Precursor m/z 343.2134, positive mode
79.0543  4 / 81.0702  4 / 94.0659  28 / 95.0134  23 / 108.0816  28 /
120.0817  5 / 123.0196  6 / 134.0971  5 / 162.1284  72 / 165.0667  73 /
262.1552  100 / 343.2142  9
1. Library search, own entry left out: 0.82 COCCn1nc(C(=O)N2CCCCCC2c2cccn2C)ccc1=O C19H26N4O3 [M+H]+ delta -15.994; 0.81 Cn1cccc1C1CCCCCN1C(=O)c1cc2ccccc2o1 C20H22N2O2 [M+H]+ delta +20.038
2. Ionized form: [M+H]+
3. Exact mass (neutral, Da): 342.2056
4. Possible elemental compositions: C19H26N4O2 (+1.6 ppm), C13H28F2N4O4 (-5.1 ppm), C18H30O6 (+5.5 ppm); 33 CHNOPSFCl formulas within 10 ppm
5. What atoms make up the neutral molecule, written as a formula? C19H26N4O2
6. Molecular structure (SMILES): CCCn1nc(C(=O)N2CCCCCC2c2cccn2C)ccc1=O
7. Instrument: Bruker timsTOF Pro 2
8. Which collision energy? stepped 20/40/60 eV
9. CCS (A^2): 185.4
